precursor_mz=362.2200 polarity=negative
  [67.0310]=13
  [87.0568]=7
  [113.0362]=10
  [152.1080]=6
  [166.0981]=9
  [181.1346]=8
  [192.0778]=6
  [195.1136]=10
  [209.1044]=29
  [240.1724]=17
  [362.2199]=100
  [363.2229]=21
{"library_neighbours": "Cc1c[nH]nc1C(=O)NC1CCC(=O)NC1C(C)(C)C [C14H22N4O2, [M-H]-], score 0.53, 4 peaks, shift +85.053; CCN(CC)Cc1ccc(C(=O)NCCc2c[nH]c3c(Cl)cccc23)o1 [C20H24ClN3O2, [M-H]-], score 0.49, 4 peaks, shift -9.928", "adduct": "[M-H]-", "formula": "C18H29N5O3", "precursor_ion": "C18H28N5O3-", "name": "3-cyclohexyl-3-{2-[N-methyl-2-(1H-pyrazol-1-yl)propanamido]acetamido}propanamide", "smiles": "CC(C(=O)N(C)CC(=O)NC(CC(N)=O)C1CCCCC1)n1cccn1", "instrument": "Bruker timsTOF Pro 2", "collision_energy": "stepped 20/40/60 eV", "ccs": "192.3"}
